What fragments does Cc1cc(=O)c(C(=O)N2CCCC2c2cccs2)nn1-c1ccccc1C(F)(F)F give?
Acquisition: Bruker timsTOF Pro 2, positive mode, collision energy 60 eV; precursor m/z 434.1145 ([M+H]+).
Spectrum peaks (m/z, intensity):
91.0544 → 128, 97.0108 → 571 [C5H5S+], 103.0544 → 296, 109.0108 → 63 [C6H5S+], 135.0268 → 136 [C8H7S+], 137.0424 → 365 [C8H9S+], 155.0611 → 66, 156.0687 → 91 [C10H8N2+], 184.0373 → 97, 186.0534 → 66, 205.0574 → 247 [C11H7F2N2+], 253.0589 → 1000 [C12H8F3N2O+]
CCS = 184.9
